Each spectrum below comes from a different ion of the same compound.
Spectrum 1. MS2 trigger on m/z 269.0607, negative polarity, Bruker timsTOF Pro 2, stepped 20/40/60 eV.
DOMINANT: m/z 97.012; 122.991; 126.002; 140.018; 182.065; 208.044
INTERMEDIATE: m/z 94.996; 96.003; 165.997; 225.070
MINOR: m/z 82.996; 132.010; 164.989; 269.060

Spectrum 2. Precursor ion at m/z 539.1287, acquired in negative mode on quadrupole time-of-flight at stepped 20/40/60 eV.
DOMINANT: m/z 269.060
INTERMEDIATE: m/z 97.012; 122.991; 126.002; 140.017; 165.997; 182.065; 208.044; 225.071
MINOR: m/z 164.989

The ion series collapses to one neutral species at 270.0680 from 269.0607 as [M-H]-, 270.0680 from 539.1287 as [2M-H]-.
What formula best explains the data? C11H14N2O4S
Determine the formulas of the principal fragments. from the [2M-H]- precursor, 269.060 C11H13N2O4S-, 225.071 C10H13N2O2S-, 208.044 C10H10NO2S-, 182.065 C9H12NOS-, 97.012 C5H5S-
Translate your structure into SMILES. CCCN(CC(=O)O)C(=O)c1ccc(C(N)=O)s1
